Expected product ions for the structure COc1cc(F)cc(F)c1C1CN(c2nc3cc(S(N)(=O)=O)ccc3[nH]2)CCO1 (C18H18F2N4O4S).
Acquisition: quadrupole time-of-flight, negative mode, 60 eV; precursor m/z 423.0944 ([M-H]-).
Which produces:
93.0138,44 = C6H2F-
113.0201,62 = C6H3F2-
144.0567,23 = C8H6N3-
157.0645,21
171.0799,37
210.0210,28
221.0140,38 = C8H5N4O2S-
223.0291,100 = C8H7N4O2S-
Collision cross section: 211.7
